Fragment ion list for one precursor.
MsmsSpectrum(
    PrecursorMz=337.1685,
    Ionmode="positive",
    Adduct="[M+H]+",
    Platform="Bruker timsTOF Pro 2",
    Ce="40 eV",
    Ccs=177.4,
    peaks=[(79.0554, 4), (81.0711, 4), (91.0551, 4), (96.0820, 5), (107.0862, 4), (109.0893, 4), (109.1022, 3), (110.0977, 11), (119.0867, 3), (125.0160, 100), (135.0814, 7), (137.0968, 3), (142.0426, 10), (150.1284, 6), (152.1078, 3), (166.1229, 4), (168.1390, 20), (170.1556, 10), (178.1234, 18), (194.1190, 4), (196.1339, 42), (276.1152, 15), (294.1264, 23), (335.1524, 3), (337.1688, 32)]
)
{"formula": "C18H25ClN2O2", "smiles": "CN1CCC(C2OCCC2C(=O)NCc2ccccc2Cl)CC1", "name": "(2R,3S)-N-[(2-chlorophenyl)methyl]-2-(1-methylpiperidin-4-yl)oxolane-3-carboxamide"}
